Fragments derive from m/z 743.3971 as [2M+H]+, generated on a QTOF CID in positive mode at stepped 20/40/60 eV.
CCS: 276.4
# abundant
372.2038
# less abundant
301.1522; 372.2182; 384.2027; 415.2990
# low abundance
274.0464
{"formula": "C19H25N5O3", "precursor_ion": "C38H51N10O6+"}
